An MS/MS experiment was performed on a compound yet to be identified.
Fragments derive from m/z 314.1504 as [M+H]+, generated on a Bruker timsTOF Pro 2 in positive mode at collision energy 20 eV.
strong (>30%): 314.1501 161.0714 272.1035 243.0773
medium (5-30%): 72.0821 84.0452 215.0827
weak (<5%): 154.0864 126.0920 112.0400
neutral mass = 313.1426
precursor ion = C17H20N3O3+
fragments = 272.1035 C14H14N3O3+; 243.0773 C13H11N2O3+; 161.0714 C9H9N2O+
neutral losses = C3H6 (propene) to 272.1035
formula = C17H19N3O3
rdbe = 10
groups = amide, lactam, benzene ring
name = N-[4-(1,3-oxazol-5-yl)phenyl]-5-oxo-1-(propan-2-yl)pyrrolidine-3-carboxamide
smiles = c1ncc(-c2ccc(NC(=O)C3CC(=O)N(C(C)C)C3)cc2)o1
